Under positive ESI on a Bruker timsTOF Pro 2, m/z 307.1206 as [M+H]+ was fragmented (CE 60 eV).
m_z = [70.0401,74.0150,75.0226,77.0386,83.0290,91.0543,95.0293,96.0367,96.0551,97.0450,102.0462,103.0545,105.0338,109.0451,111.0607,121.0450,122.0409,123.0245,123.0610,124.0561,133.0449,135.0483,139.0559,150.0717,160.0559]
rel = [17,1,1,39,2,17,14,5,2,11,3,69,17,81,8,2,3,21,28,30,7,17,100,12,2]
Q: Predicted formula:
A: C14H15FN4O3
Q: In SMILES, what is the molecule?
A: COC(=O)C(NC(=O)C(C)n1cncn1)c1ccccc1F
